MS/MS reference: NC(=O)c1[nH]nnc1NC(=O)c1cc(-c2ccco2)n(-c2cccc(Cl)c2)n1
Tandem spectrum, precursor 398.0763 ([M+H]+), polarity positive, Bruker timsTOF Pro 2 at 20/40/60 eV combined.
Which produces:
picco 179.061: 29.0 (C12H7N2+)
picco 180.068: 13.4 (C12H8N2+)
picco 208.064: 16.1
picco 270.043: 10.1 (C14H9ClN3O+)
picco 271.028: 100.0 (C14H8ClN2O2+)
picco 289.039: 4.8
picco 353.044: 16.4
picco 381.051: 30.5 (C17H10ClN6O3+)
